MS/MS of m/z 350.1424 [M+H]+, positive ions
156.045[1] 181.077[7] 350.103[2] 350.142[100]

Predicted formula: C16H17F2N5O2. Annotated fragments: 181.077 C9H10FN2O+. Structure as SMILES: Cc1cc(C(=O)N2CCN(c3nc(C)c(F)c(=O)[nH]3)CC2)ncc1F. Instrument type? Orbitrap ID-X. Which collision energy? NCE 15%.
